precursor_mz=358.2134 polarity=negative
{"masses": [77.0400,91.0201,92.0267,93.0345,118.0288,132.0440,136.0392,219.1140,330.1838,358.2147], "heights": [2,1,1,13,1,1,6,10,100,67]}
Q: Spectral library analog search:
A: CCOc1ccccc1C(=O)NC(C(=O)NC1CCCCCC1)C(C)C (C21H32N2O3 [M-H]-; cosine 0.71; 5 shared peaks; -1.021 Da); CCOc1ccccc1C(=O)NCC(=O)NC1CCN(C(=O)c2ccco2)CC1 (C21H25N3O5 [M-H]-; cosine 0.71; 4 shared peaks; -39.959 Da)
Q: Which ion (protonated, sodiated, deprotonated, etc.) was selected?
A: [M-H]-
Q: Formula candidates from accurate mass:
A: C20H29N3O3 (-0.6 ppm), C20H32ClF2N (+4.3 ppm), C18H26FN7 (-7.5 ppm), C21H27F2N3 (+9.4 ppm); 27 CHNOPSFCl formulas within 10 ppm
Q: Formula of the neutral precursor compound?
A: C20H29N3O3
Q: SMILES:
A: C1CC(CNC(=O)c2ccccc2OCC)(NC(=O)C2CCN(C)C2)C1
Q: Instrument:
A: Bruker timsTOF Pro 2
Q: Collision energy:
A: stepped 20/40/60 eV
Q: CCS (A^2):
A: 190.7
